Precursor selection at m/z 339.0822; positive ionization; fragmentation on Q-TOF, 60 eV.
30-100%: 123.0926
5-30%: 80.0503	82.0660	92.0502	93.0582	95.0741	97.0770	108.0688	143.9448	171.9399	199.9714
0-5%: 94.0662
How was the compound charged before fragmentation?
[M+H]+
Neutral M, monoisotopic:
338.0742
Propose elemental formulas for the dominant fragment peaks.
199.9714 C7H7BrNO+; 171.9399 C5H3BrNO+; 143.9448 C4H3BrN+; 123.0926 C7H11N2+; 80.0503 C5H6N+
What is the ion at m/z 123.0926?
C7H11N2+
Name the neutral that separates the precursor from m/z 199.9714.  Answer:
C7H13N3
Chemical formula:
C14H19BrN4O
In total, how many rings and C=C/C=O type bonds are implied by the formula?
7
Elucidated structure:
CCn1cc(Br)cc1C(=O)NC(C)c1cnn(C)c1C
